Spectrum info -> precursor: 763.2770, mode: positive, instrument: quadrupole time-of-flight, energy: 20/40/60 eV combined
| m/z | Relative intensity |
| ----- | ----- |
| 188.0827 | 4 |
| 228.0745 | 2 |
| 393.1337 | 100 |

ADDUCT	[2M+Na]+
FORMULA	C19H19FN4O3
FRAGMENTS	393.1337 C19H19FN4NaO3+
SMILES	O=C(O)C(CNC(=O)c1c(C)nn2c(C)cc(C)nc12)c1ccc(F)cc1
NAME	2-(4-fluorophenyl)-3-({2,5,7-trimethylpyrazolo[1,5-a]pyrimidin-3-yl}formamido)propanoic acid
